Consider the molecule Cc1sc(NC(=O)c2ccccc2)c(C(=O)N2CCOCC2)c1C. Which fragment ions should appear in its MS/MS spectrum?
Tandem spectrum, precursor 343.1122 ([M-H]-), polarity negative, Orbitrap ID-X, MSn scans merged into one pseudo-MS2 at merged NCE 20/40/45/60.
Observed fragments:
mass/charge | 86.0611 | 93.9883 | 109.0118 | 121.0295 | 125.0305 | 137.0066 | 152.0173 | 196.0766 | 230.0645 | 256.0436 | 274.0544 | 343.1120
norm. int. | 47 | 81 | 50 | 47 | 447 | 80 | 60 | 26 | 169 | 30 | 93 | 999
annotation | C4H8NO- | - | C6H5S- | - | C6H7NS- | C7H5OS- | C7H6NOS- | - | C13H12NOS- | C14H10NO2S- | - | C18H19N2O3S-
